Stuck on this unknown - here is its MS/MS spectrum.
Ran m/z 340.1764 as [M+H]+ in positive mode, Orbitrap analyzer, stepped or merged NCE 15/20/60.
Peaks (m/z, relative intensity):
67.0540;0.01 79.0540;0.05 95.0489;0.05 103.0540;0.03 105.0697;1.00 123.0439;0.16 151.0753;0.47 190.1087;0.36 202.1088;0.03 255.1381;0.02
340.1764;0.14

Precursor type [M+H]+; M(neutral) = 340.1764 - 1.0073 = 339.1691 Da.
Accurate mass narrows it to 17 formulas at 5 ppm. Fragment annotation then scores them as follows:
C18H21N5O2 -1.2 ppm, 100%
C9H23FN9O2P -1.5 ppm, 99%
C17H25NO6 +2.8 ppm, 81%
C15H22FN5O3 -4.6 ppm, 100%
Parsimony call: C18H21N5O2 (-1.2 ppm, RDBE 11) beats C15H22FN5O3, which covers the fragments equally but needs more heteroatom kinds.
Fragments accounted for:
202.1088 C10H12N5+, loss of C8H10O2
190.1087 C9H12N5+, loss of C9H10O2
151.0753 C9H11O2+, loss of C9H11N5
105.0697 C8H9+, loss of C10H13N5O2
79.0540 C6H7+, loss of C12H15N5O2
Fragmentation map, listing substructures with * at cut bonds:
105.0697 *Cc1ccc(C)cc1
79.0540 *c1ccc(*)cc1
The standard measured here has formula C18H21N5O2 and structure CCOc1cccc(CNc2nn[nH]n2)c1OCc1ccc(C)cc1.
